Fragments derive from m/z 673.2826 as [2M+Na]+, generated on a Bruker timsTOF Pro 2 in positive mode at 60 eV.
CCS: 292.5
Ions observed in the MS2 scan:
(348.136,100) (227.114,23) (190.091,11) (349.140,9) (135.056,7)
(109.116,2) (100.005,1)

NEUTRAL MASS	325.1460
FORMULA	C15H23N3O3S
GROUPS	lactam, sulfonamide, benzene ring
SMILES	CC(C)NS(=O)(=O)N1CCCNC(=O)C1Cc1ccccc1
